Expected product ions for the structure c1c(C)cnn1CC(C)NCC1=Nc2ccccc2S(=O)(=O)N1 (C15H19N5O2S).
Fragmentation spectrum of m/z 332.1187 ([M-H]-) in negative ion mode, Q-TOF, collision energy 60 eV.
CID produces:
MZ=81.0461|INT=34.5, MZ=92.0510|INT=13.9, MZ=107.0375|INT=5.9, MZ=116.0371|INT=4.3, MZ=117.0456|INT=61.0, MZ=122.0066|INT=6.8, MZ=130.0532|INT=45.6, MZ=132.0323|INT=4.8, MZ=150.0012|INT=4.6, MZ=155.0041|INT=2.4, MZ=156.0116|INT=5.4, MZ=165.9966|INT=4.3, MZ=181.0076|INT=2.9, MZ=194.0157|INT=100.0, MZ=210.0332|INT=9.0, MZ=236.0502|INT=6.6
CCS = 176.0
